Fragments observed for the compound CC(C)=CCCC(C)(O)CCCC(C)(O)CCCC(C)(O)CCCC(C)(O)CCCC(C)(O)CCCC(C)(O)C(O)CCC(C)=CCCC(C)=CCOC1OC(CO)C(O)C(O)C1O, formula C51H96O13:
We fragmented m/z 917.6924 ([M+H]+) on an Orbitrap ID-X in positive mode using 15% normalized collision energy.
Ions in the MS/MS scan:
109.1008  21 C8H13+
127.1115  35 C8H15O+
143.1065  18
149.1324  19 C11H17+
153.1269  20 C10H17O+
163.1480  16
177.1629  13 C13H21+
217.1951  15 C16H25+
259.2419  14
285.2570  13
629.5658  100
647.5760  20
